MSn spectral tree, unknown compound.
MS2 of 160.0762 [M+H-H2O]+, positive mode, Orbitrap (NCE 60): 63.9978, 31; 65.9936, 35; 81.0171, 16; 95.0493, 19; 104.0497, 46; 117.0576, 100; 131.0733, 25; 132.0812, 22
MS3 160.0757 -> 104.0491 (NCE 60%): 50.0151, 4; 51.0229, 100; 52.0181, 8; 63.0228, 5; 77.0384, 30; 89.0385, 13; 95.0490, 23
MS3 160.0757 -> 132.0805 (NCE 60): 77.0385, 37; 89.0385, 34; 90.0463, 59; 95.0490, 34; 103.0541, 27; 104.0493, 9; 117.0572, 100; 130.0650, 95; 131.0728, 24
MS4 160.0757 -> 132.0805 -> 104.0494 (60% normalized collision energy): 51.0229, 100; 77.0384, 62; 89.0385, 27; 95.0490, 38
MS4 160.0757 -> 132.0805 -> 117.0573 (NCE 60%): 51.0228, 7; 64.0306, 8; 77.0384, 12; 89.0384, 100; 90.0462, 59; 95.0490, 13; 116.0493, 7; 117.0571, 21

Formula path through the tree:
C10H10NO+ -(C3H4O)-> C7H6N+
C10H10NO+ -(CO)-> C9H10N+ -(C2H4)-> C7H6N+
C10H10NO+ -(CO)-> C9H10N+ -(CH3)-> C8H7N+
Determine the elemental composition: C10H11NO2
Structure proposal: O=C(O)c1ccc2c(c1)CCCN2
